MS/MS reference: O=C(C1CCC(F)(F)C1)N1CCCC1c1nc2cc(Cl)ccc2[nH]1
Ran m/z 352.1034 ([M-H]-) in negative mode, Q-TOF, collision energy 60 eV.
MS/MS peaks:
192.034 100
151.007 99 C7H4ClN2-
176.003 78 C8H3ClN3-
220.065 73 C11H11ClN3-
191.039 67
155.061 42 C10H7N2-
165.023 27 C8H6ClN2-
115.030 17 C7H3N2-
Ion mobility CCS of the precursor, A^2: 180.7
